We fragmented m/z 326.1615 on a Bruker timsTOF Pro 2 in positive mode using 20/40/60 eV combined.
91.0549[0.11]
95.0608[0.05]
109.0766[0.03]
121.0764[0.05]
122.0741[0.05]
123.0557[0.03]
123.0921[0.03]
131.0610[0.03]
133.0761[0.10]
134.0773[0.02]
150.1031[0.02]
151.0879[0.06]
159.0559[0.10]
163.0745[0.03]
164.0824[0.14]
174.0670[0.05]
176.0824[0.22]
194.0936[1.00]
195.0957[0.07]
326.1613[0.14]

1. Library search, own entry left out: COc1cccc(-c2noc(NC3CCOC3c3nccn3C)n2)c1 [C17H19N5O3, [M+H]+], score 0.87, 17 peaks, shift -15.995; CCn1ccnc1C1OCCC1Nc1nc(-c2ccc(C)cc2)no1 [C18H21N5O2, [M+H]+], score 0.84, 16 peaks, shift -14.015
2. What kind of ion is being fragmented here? [M+H]+
3. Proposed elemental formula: C17H19N5O2
4. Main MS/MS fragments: 176.0824 C9H10N3O+; 164.0824 C8H10N3O+; 159.0559 C9H7N2O+; 133.0761 C8H9N2+; 91.0549 C7H7+
5. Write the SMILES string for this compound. Cc1ccc(-c2noc(NC3CCOC3c3nccn3C)n2)cc1
